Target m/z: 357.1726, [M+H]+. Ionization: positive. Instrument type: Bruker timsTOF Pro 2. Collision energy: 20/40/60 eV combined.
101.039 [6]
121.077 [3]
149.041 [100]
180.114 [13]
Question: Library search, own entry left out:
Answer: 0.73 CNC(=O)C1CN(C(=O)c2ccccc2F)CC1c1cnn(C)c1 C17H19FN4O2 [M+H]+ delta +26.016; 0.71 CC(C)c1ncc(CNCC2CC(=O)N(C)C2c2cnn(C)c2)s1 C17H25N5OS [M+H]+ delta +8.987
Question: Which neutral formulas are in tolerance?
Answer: C19H21FN4O2 (+1.3 ppm), C11H22F6N4O2 (+1.8 ppm), C16H22F6N2 (-9.5 ppm); 61 CHNOPSFCl formulas within 10 ppm
Question: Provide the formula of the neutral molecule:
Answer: C19H21FN4O2
Question: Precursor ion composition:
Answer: C19H22FN4O2+
Question: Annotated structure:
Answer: c1(CNCC2CC(=O)N(C)C2c2cnn(C)c2)cc2cc(F)ccc2o1
